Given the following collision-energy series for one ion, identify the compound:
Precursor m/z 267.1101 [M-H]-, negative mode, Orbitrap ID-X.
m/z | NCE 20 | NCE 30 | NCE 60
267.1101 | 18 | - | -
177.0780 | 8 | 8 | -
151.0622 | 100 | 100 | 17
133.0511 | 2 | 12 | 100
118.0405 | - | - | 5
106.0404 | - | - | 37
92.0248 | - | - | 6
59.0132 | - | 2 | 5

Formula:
C11H16N4O4
Molecule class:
Imidazodiazepines
Suggested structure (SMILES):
OCC1OC(n2cnc3c2NC=NCC3O)CC1O
Name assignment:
pentostatin
The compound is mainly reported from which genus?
Streptomyces
